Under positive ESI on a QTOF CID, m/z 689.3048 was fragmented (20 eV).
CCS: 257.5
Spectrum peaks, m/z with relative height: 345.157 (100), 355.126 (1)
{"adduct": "[2M+H]+", "formula": "C17H20N4O4"}
